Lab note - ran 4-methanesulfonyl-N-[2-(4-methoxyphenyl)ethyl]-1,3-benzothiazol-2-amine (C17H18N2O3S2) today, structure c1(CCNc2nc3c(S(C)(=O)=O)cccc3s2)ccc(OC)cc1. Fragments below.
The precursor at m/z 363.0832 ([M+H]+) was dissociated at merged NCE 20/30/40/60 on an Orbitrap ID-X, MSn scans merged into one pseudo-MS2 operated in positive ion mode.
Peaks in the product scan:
#peak_mz	Relative intensity [%]	Ion
51.0229	8
53.0385	3
77.0384	24	C6H5+
79.0541	36	C6H7+
91.0541	33	C7H7+
95.0490	25	C6H7O+
103.0541	31	C8H7+
105.0446	7
105.0697	47	C8H9+
120.0568	7	C8H8O+
135.0801	100	C9H11O+
363.0826	62	C17H19N2O3S2+
